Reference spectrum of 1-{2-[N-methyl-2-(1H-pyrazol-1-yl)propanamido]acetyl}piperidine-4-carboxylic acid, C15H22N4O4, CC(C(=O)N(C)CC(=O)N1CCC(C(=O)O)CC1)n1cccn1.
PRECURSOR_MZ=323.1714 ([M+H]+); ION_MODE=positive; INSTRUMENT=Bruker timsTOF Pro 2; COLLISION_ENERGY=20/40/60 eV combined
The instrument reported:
68.050 4
95.061 100
98.061 6
126.056 5
130.087 5
166.098 61
194.093 63
255.135 16
323.172 11
Collision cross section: 174.6
